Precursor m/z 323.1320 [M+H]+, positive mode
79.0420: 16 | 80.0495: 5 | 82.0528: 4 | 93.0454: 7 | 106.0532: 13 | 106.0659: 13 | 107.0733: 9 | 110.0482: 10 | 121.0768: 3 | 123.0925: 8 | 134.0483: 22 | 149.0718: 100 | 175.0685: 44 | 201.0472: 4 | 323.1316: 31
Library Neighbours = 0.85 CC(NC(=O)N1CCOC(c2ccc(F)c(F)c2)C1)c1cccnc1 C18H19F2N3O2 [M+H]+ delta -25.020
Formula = C15H16F2N4O2
Rdbe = 9
Smiles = CC(NC(=O)Nc1cccc(OCC(F)F)n1)c1ccncc1
Instrument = Bruker timsTOF Pro 2
Collision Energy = stepped 20/40/60 eV
Ccs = 174.8
